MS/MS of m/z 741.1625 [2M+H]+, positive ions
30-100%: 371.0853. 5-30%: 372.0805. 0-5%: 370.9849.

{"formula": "C14H18N4O4S2", "instrument": "Bruker timsTOF Pro 2", "collision_energy": "60 eV", "ccs": "260.5"}
